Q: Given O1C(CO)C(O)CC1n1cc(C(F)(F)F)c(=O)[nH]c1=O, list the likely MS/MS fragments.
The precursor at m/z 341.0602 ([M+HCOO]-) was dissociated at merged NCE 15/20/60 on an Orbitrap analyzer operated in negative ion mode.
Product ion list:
41.9984 28 CNO-
44.9980 4
66.0348 2
179.0062 3 C8HF2N2O-
180.0282 2
236.9949 3
252.0484 4 C9H9F3NO4-
295.0537 100 C10H10F3N2O5-
